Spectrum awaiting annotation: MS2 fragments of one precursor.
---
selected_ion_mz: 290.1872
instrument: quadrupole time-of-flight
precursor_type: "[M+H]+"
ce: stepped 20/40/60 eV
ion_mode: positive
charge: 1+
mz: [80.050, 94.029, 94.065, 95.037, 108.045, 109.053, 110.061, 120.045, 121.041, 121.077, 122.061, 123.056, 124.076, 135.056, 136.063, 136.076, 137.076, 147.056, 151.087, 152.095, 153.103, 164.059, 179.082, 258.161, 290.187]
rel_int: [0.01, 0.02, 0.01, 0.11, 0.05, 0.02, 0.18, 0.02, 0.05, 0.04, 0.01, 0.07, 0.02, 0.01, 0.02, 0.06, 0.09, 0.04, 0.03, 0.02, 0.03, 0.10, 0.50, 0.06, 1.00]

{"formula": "C16H23N3O2", "smiles": "COc1cnccc1C(C)NC(=O)NCC1(C2CC2)CC1"}
